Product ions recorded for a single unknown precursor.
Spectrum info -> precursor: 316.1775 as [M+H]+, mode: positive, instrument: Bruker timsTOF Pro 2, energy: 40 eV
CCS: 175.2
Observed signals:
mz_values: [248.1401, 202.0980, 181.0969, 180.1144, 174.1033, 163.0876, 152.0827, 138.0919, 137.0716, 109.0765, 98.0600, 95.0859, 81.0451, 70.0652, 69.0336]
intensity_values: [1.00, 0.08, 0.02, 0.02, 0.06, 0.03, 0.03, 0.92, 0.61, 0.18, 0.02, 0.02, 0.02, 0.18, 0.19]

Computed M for [M+H]+: 316.1775 - 1.0073 = 315.1702
Against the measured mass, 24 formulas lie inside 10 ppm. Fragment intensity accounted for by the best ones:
C13H22FN5O3 -1.4 ppm, 98%
C16H21N5O2 +2.2 ppm, 100%
C11H22ClN9 +4.9 ppm, 98%
No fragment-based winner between C16H21N5O2 and C11H22ClN9; C16H21N5O2 is assigned (+2.2 ppm, RDBE 9).
Working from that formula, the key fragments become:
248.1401 C13H18N3O2+, loss of C3H4N2
202.0980 C11H12N3O+, loss of C5H10N2O
138.0919 C8H12NO+, loss of C8H10N4O
137.0716 C7H9N2O+, loss of C9H13N3O
109.0765 C6H9N2+, loss of C10H13N3O2
70.0652 C4H8N+, loss of C12H14N4O2; pyrrolinium (proline/pyrrolidine immonium)
69.0336 C4H5O+, loss of C12H17N5O
The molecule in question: 1-[2-(5-cyclopropyl-1,2,4-oxadiazol-3-yl)pyrrolidin-1-yl]-4-(1H-pyrazol-1-yl)butan-1-one (C16H21N5O2), SMILES O=C(CCCn1cccn1)N1CCCC1c1noc(C2CC2)n1.
